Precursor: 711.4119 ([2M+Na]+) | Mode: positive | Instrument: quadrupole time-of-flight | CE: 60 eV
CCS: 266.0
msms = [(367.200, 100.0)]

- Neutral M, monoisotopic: 344.2100
- Give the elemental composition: C20H28N2O3
- Exercise: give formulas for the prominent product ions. 367.200 C20H28N2NaO3+
